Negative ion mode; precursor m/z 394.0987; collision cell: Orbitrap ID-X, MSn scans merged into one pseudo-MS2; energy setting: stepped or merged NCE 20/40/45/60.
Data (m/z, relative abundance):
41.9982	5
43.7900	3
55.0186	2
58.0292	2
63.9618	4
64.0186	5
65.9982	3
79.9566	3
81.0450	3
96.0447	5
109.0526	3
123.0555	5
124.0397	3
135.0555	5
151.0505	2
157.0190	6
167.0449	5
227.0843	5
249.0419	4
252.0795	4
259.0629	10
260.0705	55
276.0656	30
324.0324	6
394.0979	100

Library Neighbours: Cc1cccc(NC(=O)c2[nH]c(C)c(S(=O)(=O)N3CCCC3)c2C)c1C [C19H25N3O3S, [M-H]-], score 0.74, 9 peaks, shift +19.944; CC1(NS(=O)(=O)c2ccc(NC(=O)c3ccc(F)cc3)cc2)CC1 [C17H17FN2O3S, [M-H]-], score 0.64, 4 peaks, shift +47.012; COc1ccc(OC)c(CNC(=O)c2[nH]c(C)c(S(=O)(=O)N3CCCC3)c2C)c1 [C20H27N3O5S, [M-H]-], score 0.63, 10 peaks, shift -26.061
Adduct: [M-H]-
Candidate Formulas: C11H21F3N3O7P (-2.4 ppm), C18H22ClN3O3S (-2.7 ppm), C10H23ClFN5O6S (+4.6 ppm); 84 CHNOPSFCl formulas within 5 ppm
Formula: C18H22ClN3O3S
Fragments: 324.0324 C14H13ClN2O3S-; 259.0629 C14H12ClN2O-; 157.0190 C6H7NO2S-; 135.0555 C7H7N2O-; 41.9982 CNO-
Class: Carboxylic acids and derivatives / Carboxylic acid derivatives
Groups: amide; sulfonamide; benzene ring; pyrrolidine; aryl chloride
Smiles: Cc1[nH]c(C(=O)NCc2ccccc2Cl)c(C)c1S(=O)(=O)N1CCCC1
Name: N-[(2-CHLOROPHENYL)METHYL]-3,5-DIMETHYL-4-(PYRROLIDINE-1-SULFONYL)-1H-PYRROLE-2-CARBOXAMIDE
